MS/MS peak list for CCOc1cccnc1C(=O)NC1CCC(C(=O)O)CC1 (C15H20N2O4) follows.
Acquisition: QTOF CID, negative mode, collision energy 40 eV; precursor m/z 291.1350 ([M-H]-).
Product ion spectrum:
m=263.106 i=4 = C13H15N2O4-
m=245.096 i=6 = C13H13N2O3-
m=219.116 i=6 = C12H15N2O2-
m=217.098 i=2
m=201.101 i=5
m=168.068 i=14 = C8H10NO3-
m=142.089 i=13 = C7H12NO2-
m=124.075 i=12
m=94.030 i=100 = C5H4NO-
m=78.035 i=6 = C5H4N-
CCS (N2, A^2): 168.8
